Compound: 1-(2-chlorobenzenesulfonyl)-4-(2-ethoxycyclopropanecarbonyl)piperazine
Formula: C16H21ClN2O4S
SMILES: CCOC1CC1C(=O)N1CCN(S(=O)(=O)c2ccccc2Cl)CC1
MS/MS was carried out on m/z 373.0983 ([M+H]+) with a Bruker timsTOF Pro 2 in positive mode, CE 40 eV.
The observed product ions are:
medium (5-30%)	85.077,98.060,110.060,123.092,152.095,261.047,327.057
tall (>30%)	85.029
CCS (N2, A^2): 179.7
